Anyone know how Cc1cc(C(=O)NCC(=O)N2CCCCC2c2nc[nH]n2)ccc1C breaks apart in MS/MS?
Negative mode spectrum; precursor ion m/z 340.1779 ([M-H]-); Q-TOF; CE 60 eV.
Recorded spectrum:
151.099:100 = C7H11N4-;107.049:25 = C7H7O-;134.073:10 = C7H8N3-;149.084:10 = C7H9N4-;118.041:9 = C6H4N3-;81.034:9 = C5H5O-;144.082:7 = C10H10N-;68.026:5 = C2H2N3-;94.042:5 = C4H4N3-
Ion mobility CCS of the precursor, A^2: 185.9
